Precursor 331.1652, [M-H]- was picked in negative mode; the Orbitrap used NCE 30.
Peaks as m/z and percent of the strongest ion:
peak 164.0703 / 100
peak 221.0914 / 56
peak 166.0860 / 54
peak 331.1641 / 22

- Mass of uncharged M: 332.1736
- What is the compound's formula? C18H24N2O4
- What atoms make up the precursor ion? C18H23N2O4-
- Major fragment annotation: 221.0914 C11H13N2O3-; 166.0860 C9H12NO2-; 164.0703 C9H10NO2-
- Canonical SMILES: COC(=O)c1ccc(NC(=O)CNC(=O)C2CCCCC2)c(C)c1
